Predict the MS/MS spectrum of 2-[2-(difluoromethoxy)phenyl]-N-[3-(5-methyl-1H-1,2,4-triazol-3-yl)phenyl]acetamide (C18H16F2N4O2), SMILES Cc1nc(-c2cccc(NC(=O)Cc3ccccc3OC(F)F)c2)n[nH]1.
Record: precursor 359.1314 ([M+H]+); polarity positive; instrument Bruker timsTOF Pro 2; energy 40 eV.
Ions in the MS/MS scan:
107.0501,8
109.0457,3
117.0454,4
144.0563,3
158.0724,85
173.0829,8
175.0985,4
185.0832,74
198.0911,5 <C13H12NO+>
201.0775,5 <C10H9N4O+>
205.0893,100
213.0779,5
261.1142,3
262.1204,3
263.1292,8 <C16H15N4+>
291.1244,19 <C17H15N4O+>
CCS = 189.6
